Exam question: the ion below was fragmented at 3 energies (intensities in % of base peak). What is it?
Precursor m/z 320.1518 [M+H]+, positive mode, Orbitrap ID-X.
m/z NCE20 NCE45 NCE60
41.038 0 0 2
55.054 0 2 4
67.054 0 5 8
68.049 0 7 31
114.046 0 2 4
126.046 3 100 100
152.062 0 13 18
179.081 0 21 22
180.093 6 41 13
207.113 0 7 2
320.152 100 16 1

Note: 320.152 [C15H19FN5O2+] is the top peak at low CE, replaced by 126.046 [C5H5FN3+] once the energy is high.
1. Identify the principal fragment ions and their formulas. 180.093 C9H11FN3+; 179.081 C9H11N2O2+; 152.062 C7H7FN3+; 126.046 C5H5FN3+; 68.049 C4H6N+
2. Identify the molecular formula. C15H18FN5O2
3. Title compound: 3-cyclopropyl-1-[1-(5-fluoropyrimidin-4-yl)piperidin-4-yl]imidazolidine-2,4-dione
4. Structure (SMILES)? O=C1CN(C2CCN(c3ncncc3F)CC2)C(=O)N1C1CC1
